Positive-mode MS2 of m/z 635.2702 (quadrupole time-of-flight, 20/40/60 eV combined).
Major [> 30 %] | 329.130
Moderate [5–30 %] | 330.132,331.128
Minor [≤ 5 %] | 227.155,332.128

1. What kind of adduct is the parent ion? [2M+Na]+
2. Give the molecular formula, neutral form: C16H22N2O2S
